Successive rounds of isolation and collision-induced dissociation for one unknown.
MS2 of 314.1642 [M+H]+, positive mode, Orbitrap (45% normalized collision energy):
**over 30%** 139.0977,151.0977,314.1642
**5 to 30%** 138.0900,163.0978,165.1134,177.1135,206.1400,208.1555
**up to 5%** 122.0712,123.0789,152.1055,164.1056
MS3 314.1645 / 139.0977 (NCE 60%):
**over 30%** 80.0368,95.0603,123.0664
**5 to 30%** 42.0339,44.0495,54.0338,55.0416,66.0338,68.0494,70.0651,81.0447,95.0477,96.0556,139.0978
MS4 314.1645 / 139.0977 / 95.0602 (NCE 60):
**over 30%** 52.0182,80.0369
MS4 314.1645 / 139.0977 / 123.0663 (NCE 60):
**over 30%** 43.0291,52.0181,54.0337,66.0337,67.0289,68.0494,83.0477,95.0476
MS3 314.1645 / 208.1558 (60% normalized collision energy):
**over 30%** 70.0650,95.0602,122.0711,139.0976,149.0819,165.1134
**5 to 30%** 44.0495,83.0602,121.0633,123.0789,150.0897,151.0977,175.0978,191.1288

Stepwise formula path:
C13H24N5O2S+, minus C7H13NO2S gives C6H11N4+, minus CH4N2 gives C5H7N2+
C13H24N5O2S+, minus C7H13NO2S gives C6H11N4+, minus CH4 gives C5H7N4+
C13H24N5O2S+, minus C3H6O2S gives C10H18N5+
Top-ranked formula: C13H23N5O2S. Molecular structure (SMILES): n1cc(N(C)C)cc(N2CCN(S(=O)(=O)CCC)CC2)n1.
